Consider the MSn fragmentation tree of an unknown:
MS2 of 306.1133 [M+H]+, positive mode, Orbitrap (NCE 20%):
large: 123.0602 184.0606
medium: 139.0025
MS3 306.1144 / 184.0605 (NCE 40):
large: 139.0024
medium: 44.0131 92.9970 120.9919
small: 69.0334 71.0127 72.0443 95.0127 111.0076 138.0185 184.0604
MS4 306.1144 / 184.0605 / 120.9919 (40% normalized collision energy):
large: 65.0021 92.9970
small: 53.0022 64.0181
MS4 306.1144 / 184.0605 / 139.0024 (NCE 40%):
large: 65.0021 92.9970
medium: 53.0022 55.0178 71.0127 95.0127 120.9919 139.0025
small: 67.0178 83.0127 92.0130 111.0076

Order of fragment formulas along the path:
C16H17FNO4+, minus C8H7F gives C8H10NO4+, minus C2H9NO gives C6HO3+
C16H17FNO4+, minus C8H7F gives C8H10NO4+, minus C2H7N gives C6H3O4+
FORMULA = C16H16FNO4
SMILES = CCN(C(=O)c1cc(C(=O)O)co1)C(C)c1ccc(F)cc1
